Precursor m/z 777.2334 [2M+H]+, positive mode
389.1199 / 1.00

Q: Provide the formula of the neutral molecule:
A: C16H24N2O5S2
Q: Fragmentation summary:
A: 389.1199 C16H25N2O5S2+
Q: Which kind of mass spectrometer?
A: Bruker timsTOF Pro 2
Q: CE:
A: 20 eV
Q: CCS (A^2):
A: 257.6
